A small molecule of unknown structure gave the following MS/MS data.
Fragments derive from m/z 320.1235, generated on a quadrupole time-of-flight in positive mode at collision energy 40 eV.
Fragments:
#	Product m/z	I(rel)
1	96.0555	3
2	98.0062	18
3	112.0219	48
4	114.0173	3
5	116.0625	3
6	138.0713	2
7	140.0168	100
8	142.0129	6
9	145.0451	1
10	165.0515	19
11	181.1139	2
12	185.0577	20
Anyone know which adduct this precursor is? [M+H]+
What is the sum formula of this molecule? C16H18FN3OS
What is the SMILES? O=C(CCc1nccs1)N1CCN(c2ccccc2F)CC1
